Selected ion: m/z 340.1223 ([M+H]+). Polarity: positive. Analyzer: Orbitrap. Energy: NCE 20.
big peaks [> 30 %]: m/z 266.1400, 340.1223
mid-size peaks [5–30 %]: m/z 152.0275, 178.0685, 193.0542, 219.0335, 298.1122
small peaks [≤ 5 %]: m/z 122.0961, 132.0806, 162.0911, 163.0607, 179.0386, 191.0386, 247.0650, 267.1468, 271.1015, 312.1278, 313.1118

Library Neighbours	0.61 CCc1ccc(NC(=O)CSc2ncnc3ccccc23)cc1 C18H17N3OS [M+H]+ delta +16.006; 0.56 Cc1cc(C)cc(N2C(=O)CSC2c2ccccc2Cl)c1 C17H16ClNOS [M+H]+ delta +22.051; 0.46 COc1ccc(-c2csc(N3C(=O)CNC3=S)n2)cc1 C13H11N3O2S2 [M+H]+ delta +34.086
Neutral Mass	339.1154
Formula	C17H17N5OS
Fragments	298.1122 C15H16N5S+, 193.0542 C8H9N4S+, 178.0685 C10H12NS+
Groups	amide; thioether; benzene ring; pyrimidine
Smiles	Cc1ccc(C)c(NC(=O)CSc2ncnc3nc(C)ncc23)c1
